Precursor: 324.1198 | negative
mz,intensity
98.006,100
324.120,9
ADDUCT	[M-H]-
NEUTRAL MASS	325.1283
FORMULA	C15H23N3OS2
FRAGMENTS	98.006 C4H4NS-
GROUPS	tertiary amine; urea; thioether; piperidine; thiophene
SMILES	C1(N2CCC(CNC(=O)Nc3cccs3)CC2)CCSC1
INSTRUMENT	Orbitrap ID-X
COLLISION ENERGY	30% (normalized)
